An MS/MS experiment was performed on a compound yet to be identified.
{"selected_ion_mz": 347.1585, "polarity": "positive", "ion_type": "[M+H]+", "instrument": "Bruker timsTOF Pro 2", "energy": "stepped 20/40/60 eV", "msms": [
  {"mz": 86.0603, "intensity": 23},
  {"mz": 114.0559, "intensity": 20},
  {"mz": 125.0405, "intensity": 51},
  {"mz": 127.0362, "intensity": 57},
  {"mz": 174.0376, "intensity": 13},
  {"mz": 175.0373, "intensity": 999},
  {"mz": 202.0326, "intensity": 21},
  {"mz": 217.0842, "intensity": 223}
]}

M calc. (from [M+H]+): 347.1585 - 1.0073 = 346.1512 Da
Exam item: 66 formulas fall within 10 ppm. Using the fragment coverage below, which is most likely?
C11H19FN8O4 -0.3 ppm, 100%
C16H21F3N2O3 +2.3 ppm, 100%
C14H18N8O3 +3.0 ppm, 100%
Both C16H21F3N2O3 and C14H18N8O3 account for the product ions equally. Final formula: C16H21F3N2O3 (+2.3 ppm, RDBE 6).
What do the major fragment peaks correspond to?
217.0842 C11H12F3O+, loss of C5H10N2O2
175.0373 C8H6F3O+, loss of C8H16N2O2
In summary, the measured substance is CC(=O)NC(C)C(=O)NCc1ccc(OC(C)C)cc1C(F)(F)F, of composition C16H21F3N2O3.
Isomers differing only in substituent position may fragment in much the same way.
